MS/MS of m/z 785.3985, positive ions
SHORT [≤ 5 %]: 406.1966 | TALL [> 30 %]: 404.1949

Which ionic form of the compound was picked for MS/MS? [2M+Na]+. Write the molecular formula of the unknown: C22H27N3O3. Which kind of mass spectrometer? Bruker timsTOF Pro 2. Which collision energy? 20/40/60 eV combined. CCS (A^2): 278.7.
